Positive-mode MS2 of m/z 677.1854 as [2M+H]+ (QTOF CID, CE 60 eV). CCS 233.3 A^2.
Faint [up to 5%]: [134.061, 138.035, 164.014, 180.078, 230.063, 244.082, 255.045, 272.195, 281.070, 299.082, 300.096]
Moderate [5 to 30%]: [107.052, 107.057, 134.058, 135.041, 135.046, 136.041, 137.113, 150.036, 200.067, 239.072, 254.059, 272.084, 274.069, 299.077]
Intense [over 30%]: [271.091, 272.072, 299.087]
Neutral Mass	338.0878
Formula	C16H13F3N2O3
Precursor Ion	C32H27F6N4O6+
Smiles	C(=O)(Cc1cccc(OC(F)F)c1)Nc1ccc(F)c(C(N)=O)c1
